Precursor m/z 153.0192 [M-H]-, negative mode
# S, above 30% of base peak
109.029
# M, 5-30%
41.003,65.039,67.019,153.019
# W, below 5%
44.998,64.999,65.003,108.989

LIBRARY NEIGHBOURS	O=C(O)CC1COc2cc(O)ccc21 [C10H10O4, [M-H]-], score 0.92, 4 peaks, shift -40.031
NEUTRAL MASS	154.0266
FORMULA	C7H6O4
SMILES	c1c(O)cc(O)cc1C(=O)O
NAME	3,5-DIHYDROXYBENZOIC ACID
INSTRUMENT	Orbitrap ID-X, MSn scans merged into one pseudo-MS2
COLLISION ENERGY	stepped or merged NCE 20/30/40/60
